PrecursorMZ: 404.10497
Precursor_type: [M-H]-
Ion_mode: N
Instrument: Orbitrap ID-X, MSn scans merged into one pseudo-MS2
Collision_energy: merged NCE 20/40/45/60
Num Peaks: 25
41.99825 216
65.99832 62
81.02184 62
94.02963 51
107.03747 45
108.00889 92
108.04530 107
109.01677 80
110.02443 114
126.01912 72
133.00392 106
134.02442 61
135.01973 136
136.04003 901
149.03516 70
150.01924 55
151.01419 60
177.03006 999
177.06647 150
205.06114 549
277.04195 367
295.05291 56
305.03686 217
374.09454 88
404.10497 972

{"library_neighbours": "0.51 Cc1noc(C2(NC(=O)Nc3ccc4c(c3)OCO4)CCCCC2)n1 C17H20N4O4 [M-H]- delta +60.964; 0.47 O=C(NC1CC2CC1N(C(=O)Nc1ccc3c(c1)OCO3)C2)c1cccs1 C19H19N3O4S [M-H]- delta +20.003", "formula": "C19H17F2N3O5", "fragments": "205.06114 C10H9N2O3-, 177.03006 C8H5N2O3-, 136.04003 C7H6NO2-", "smiles": "CC1COC2Cn3cc(C(=O)NCc4ccc(F)cc4F)c(=O)c(O)c3C(=O)N12", "name": "Cabotegravir"}
